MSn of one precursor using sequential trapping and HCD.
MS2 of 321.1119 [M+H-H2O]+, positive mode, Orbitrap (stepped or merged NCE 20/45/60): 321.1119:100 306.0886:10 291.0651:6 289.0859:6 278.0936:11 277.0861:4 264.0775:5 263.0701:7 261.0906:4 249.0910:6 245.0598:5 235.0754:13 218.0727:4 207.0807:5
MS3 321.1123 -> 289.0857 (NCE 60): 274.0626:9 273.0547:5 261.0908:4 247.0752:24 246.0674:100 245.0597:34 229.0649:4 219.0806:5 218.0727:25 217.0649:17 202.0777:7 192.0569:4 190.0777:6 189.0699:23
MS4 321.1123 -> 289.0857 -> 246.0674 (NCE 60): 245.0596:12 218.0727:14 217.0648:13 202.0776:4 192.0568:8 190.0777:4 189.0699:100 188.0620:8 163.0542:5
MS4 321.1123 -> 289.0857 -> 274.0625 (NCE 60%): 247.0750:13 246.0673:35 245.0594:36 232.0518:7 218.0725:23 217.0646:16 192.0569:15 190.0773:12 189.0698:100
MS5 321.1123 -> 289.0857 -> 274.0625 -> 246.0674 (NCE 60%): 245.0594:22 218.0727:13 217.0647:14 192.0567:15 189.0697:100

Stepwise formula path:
C20H17O4+ -(CH4O)-> C19H13O3+ -(C2H3O)-> C17H10O2+
C20H17O4+ -(CH4O)-> C19H13O3+ -(CH3)-> C18H10O3+ -(CO)-> C17H10O2+
What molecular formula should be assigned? C20H18O5. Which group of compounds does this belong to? Organoheterocyclic compounds / Benzofurans. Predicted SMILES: COc1ccc2oc(C(O)c3c(C)oc4ccc(OC)cc34)cc2c1. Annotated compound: (5-methoxy-1-benzofuran-2-yl)(5-methoxy-2-methyl-1-benzofuran-3-yl)methanol.
